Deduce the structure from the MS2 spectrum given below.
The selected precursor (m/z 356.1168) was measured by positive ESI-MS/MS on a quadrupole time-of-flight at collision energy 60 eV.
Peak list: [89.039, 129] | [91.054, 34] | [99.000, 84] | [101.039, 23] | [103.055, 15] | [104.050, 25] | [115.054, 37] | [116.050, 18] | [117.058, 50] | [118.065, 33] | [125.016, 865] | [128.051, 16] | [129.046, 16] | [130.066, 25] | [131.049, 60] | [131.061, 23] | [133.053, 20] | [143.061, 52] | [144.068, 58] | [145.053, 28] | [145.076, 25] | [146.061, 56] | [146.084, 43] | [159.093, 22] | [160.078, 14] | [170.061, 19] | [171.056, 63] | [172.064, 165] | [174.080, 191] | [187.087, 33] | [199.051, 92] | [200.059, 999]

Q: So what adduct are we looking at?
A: [M+H]+
Q: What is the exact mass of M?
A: 355.1088
Q: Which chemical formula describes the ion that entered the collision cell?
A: C19H19ClN3O2+
Q: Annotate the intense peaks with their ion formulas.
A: 199.051 C11H7N2O2+; 146.084 C9H10N2+; 144.068 C9H8N2+; 125.016 C7H6Cl+; 118.065 C8H8N+; 117.058 C8H7N+; 91.054 C7H7+; 89.039 C7H5+
Q: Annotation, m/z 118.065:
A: C8H8N+
Q: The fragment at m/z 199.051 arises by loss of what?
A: C8H12ClN
Q: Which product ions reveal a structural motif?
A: 125.016 = chlorobenzyl, 91.054 = benzyl/tropylium
Q: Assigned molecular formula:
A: C19H18ClN3O2
Q: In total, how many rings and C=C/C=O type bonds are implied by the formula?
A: 12
Q: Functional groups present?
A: amide, methoxy, benzene ring, pyrazole, aryl chloride
Q: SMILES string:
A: COc1ccccc1-c1nn(C)cc1C(=O)NCc1ccc(Cl)cc1
Q: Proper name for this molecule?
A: N-[(4-chlorophenyl)methyl]-3-(2-methoxyphenyl)-1-methyl-1H-pyrazole-4-carboxamide
